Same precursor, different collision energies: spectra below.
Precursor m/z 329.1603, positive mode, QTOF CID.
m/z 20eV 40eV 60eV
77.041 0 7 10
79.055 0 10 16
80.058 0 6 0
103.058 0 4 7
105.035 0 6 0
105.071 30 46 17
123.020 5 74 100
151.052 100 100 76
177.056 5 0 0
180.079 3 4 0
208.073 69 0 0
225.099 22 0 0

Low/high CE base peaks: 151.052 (C7H7N2O2+) / 123.020 (C5H3N2O2+).
Identify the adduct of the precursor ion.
[M+H]+
Elemental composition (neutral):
C17H20N4O3
Structure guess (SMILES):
CC(c1ccccc1)N(CC(N)=O)C(=O)c1cnn2c1OCCC2
